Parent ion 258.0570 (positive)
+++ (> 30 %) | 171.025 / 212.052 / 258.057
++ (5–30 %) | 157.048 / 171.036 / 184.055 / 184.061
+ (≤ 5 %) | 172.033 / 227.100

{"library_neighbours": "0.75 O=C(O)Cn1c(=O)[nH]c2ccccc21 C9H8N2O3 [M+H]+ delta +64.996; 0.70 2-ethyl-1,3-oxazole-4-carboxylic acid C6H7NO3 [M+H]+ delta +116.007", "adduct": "[M+H-H2O]+", "neutral_mass": "275.0605", "formula": "C11H11F2NO5", "precursor_ion": "C11H10F2NO4+", "fragments": "212.052 C10H8F2NO2+, 184.055 C9H8F2NO+, 171.025 C8H5F2O2+", "groups": "carboxylic acid, amide, alcohol, benzene ring", "name": "(2S)-2-{[3-(difluoromethoxy)phenyl]formamido}-3-hydroxypropanoic acid", "smiles": "O=C(NC(CO)C(=O)O)c1cccc(OC(F)F)c1", "instrument": "Bruker timsTOF Pro 2", "collision_energy": "20 eV", "ccs": "153.2"}
